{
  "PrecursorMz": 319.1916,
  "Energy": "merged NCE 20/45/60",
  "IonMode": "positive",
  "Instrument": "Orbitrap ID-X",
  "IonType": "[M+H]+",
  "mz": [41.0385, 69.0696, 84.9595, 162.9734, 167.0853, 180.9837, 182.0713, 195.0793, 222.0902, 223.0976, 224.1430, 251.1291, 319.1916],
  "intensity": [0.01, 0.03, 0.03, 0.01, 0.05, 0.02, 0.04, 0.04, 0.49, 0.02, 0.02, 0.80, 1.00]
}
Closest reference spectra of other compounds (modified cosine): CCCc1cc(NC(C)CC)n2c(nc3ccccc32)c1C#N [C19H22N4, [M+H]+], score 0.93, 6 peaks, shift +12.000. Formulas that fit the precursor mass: C12H23F5N4 (+0.1 ppm), C20H22N4 (-0.4 ppm), C17H23FN4O (-4.0 ppm); 10 CHNOPSFCl formulas within 5 ppm. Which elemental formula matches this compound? C20H22N4. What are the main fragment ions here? 251.1291 C15H15N4+, 222.0902 C13H10N4+, 69.0696 C5H9+. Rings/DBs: 12. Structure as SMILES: CCCc1cc(NC2CCCC2)n2c(nc3ccccc32)c1C#N.
